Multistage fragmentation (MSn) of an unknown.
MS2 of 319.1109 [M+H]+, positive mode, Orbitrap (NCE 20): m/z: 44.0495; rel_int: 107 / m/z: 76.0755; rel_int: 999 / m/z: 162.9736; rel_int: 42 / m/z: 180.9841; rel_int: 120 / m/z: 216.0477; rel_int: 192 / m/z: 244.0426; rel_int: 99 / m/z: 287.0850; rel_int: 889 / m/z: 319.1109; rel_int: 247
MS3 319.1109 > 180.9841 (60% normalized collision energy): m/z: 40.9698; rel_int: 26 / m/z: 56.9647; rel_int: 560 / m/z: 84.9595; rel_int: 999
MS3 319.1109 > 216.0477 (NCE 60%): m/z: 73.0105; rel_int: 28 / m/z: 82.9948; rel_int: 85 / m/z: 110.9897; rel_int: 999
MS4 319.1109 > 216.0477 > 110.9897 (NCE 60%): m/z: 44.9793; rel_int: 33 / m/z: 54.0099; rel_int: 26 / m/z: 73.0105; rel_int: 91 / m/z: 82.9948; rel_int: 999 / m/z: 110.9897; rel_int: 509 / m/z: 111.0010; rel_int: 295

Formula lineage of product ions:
C16H19N2O3S+ -(C4H9NO2)-> C12H10NOS+ -(C7H7N)-> C5H3OS+
Formula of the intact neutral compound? C16H18N2O3S
2D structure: COCCNC(=O)Cc1ccc(NC(=O)c2ccsc2)cc1
